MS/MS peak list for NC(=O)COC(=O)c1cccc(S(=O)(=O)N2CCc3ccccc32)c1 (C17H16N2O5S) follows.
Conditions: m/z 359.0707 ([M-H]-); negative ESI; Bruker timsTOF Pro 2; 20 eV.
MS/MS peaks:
(177.044,30),(184.006,3),(301.065,6) = C15H13N2O3S-,(302.050,54) = C15H12NO4S-,(302.061,7),(359.073,100) = C17H15N2O5S-
